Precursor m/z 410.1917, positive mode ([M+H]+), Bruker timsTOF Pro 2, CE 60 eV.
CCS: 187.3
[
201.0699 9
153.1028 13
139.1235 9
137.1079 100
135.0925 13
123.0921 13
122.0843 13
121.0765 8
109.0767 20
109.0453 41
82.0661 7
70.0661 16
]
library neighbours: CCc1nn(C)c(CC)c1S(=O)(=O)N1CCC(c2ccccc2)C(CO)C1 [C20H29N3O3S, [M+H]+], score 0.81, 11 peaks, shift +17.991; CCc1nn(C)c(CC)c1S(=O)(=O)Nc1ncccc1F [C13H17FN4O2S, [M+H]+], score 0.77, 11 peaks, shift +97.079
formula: C20H28FN3O3S
fragments: 139.1235 C8H15N2+; 123.0921 C7H11N2+; 122.0843 C7H10N2+; 121.0765 C7H9N2+; 109.0453 C7H6F+; 82.0661 C5H8N+; 70.0661 C4H8N+
diagnostic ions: 109.0453 = fluorobenzyl; 70.0661 = pyrrolinium (proline/pyrrolidine immonium)
smiles: CCc1nn(C)c(CC)c1S(=O)(=O)N1CCC(CO)(Cc2ccc(F)cc2)C1
